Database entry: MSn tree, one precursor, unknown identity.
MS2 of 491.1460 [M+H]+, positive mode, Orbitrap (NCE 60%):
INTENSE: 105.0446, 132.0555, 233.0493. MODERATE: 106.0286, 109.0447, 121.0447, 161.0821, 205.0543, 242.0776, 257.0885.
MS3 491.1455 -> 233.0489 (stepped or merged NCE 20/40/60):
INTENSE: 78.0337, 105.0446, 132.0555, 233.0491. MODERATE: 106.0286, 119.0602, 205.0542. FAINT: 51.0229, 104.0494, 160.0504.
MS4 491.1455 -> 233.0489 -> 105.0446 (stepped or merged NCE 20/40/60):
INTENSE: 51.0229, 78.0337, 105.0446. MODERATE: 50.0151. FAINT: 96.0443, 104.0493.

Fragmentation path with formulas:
C25H21F2N6OS+ -(C15H12F2N2)-> C10H9N4OS+
Formula: C25H20F2N6OS
Smiles: Cn1c(SCC(=O)N2N=C(c3ccc(F)cc3)CC2c2ccc(F)cc2)nnc1-c1ccncc1
